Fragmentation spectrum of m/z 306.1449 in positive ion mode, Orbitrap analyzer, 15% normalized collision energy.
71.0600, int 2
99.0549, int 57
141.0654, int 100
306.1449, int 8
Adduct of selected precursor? [M+H]+
Neutral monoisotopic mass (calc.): 305.1376
Elemental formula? C15H19N3O4
Enter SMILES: CCOC(=O)c1ccccc1NC(=O)CC1NCCNC1=O
